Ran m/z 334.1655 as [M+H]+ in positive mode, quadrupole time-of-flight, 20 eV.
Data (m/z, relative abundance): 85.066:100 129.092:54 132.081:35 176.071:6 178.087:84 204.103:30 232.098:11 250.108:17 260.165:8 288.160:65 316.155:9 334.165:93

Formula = C18H23NO5
Smiles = O=C(O)C1c2ccccc2CCN1C(=O)C(C)OCC1CCCO1
Name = 2-{2-[(oxolan-2-yl)methoxy]propanoyl}-1,2,3,4-tetrahydroisoquinoline-1-carboxylic acid
